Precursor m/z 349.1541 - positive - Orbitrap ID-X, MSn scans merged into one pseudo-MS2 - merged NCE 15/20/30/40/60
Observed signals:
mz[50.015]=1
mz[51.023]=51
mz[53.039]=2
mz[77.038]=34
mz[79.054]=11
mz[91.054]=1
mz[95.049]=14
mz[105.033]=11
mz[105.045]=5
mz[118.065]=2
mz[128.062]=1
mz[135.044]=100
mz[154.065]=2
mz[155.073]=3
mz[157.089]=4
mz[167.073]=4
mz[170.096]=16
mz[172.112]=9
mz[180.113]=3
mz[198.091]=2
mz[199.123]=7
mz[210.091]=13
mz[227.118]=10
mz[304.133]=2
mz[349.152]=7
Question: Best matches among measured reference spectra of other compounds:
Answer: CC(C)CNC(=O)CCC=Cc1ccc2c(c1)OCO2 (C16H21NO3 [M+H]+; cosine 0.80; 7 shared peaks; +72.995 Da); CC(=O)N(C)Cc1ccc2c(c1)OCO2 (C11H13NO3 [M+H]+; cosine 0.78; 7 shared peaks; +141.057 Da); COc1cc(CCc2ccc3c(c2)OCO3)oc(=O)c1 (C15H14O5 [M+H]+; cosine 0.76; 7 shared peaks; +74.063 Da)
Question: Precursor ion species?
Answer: [M+H]+
Question: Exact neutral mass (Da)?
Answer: 348.1474
Question: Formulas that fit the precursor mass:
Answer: C12H26ClFN2O6 (+1.4 ppm), C21H20N2O3 (-1.6 ppm), C16H29ClN2S2 (+2.2 ppm), C10H25FN4O6S (-3.0 ppm); 32 CHNOPSFCl formulas within 5 ppm
Question: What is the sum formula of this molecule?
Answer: C21H20N2O3
Question: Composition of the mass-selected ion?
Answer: C21H21N2O3+
Question: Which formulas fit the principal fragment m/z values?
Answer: 210.091 C14H12NO+; 170.096 C12H12N+; 135.044 C8H7O2+; 105.033 C7H5O+; 95.049 C6H7O+; 79.054 C6H7+; 77.038 C6H5+; 51.023 C4H3+
Question: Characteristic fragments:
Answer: 135.044 = methylenedioxybenzyl or methoxybenzoyl, 77.038 = phenyl
Question: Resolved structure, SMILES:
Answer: Cc1ccc(-n2cccc2CC(=O)NCc2ccc3c(c2)OCO3)cc1
Question: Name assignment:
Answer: N-[(2H-1,3-BENZODIOXOL-5-YL)METHYL]-2-[1-(4-METHYLPHENYL)-1H-PYRROL-2-YL]ACETAMIDE
